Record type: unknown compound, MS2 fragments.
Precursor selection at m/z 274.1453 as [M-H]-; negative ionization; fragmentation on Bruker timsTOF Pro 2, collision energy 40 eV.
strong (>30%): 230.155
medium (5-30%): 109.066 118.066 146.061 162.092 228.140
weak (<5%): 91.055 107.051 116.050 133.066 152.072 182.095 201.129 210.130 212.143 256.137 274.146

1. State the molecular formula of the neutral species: C16H21NO3
2. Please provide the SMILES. Cc1cccc(CNC(=O)C2CCCC(C(=O)O)C2)c1
